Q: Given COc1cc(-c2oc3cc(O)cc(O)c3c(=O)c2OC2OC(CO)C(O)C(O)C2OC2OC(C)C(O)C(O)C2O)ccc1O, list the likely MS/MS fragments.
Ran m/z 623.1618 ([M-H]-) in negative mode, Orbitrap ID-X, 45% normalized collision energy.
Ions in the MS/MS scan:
243.0292 77
271.0236 143 C14H7O6-
285.0396 86 C15H9O6-
299.0183 664 C15H7O7-
314.0416 999 C16H10O7-
315.0494 123 C16H11O7-
